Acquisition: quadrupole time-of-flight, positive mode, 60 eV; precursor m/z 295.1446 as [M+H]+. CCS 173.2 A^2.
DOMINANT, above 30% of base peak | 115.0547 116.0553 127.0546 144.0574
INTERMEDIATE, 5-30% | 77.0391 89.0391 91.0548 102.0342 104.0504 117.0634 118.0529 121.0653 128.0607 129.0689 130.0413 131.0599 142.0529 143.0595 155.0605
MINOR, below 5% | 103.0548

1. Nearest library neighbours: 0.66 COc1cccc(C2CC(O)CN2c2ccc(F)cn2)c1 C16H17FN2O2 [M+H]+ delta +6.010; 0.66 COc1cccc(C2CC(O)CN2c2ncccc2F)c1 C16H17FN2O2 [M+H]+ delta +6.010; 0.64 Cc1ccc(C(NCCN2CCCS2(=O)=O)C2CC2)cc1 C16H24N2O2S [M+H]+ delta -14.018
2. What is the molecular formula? C18H18N2O2
3. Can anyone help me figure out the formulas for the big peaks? 144.0574 C10H8O+, 131.0599 C8H7N2+, 128.0607 C10H8+, 127.0546 C10H7+, 115.0547 C9H7+, 102.0342 C7H4N+, 91.0548 C7H7+, 89.0391 C7H5+
4. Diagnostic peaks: 91.0548 = benzyl/tropylium; 77.0391 = phenyl
5. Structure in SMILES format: COc1cccc(C2CC(O)CN2c2ccc(C#N)cc2)c1
6. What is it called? 4-[4-hydroxy-2-(3-methoxyphenyl)pyrrolidin-1-yl]benzonitrile
